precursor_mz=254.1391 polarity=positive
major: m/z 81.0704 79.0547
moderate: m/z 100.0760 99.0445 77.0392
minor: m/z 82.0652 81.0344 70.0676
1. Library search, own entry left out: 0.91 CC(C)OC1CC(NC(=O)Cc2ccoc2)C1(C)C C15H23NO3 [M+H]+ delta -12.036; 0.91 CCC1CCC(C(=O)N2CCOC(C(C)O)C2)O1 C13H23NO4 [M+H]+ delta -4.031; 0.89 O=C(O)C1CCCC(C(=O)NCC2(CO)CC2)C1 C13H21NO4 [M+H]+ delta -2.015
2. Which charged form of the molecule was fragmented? [M+H]+
3. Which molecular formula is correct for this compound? C13H19NO4
4. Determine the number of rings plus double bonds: 5
5. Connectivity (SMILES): O=C(NC1(C(=O)O)CCOCC1)C1CC=CCC1
6. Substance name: 4-(cyclohex-3-ene-1-amido)oxane-4-carboxylic acid
7. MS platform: Bruker timsTOF Pro 2
8. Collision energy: 60 eV
9. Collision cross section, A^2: 154.0
